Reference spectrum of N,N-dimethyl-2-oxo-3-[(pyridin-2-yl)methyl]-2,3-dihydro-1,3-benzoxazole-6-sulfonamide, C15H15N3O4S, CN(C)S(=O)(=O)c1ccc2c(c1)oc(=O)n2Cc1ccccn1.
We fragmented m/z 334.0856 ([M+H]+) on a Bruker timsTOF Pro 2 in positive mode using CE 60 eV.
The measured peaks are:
low abundance (below 5%):
120.045 [C7H6NO+] 226.074 [C13H10N2O2+]
less abundant (5-30%):
65.039 78.034 [C5H4N+]
abundant (above 30% of base peak):
92.050 [C6H6N+] 93.058 [C6H7N+]
